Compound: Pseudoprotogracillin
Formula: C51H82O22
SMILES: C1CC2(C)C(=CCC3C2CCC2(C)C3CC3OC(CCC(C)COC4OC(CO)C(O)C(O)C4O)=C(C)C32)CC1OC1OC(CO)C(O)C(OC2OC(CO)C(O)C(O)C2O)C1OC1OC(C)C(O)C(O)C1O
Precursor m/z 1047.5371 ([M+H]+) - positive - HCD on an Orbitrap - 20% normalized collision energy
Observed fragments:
(71.0488) 10, (85.0281) 40, (127.0387) 8, (129.0544) 46, (145.0494) 15, (147.0649) 33, (169.1222) 7, (181.1222) 6, (229.1951) 15, (253.1951) 28, (271.2060) 44, (273.0970) 11, (309.1185) 17, (397.3104) 33, (415.3212) 100, (577.3729) 8
